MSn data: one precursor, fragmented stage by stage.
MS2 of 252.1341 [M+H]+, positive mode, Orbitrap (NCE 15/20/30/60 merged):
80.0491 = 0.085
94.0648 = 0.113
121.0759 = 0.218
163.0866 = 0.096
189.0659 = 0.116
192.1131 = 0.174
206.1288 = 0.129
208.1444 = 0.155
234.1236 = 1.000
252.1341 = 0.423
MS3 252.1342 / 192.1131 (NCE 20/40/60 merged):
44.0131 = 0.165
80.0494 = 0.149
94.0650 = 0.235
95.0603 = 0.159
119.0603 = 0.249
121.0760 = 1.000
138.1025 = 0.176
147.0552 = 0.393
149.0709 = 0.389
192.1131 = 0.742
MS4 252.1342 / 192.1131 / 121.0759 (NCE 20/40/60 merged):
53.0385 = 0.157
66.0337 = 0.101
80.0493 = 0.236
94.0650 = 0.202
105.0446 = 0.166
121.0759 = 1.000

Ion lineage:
C12H18N3O3+, minus C2H4O2 gives C10H14N3O+, minus C3H5NO gives C7H9N2+
Which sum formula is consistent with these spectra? C12H17N3O3. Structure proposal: CCN1C(=O)CCC(C(=O)O)C1c1cnn(C)c1.
